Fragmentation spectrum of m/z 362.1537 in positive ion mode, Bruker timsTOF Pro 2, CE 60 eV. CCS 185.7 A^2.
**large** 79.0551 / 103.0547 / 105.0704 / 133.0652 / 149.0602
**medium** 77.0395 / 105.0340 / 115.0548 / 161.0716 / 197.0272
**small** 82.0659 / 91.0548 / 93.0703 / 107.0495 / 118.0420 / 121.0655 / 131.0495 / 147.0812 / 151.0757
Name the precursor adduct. [M+H]+. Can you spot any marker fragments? 91.0548 = benzyl/tropylium; 77.0395 = phenyl. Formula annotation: C18H23N3O3S. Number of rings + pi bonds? 9. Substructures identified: sulfonamide, benzene ring, piperidine, pyrazole. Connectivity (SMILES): O1CCCc2cc(S(=O)(=O)N3CCCC(n4cc(C)cn4)C3)ccc21.
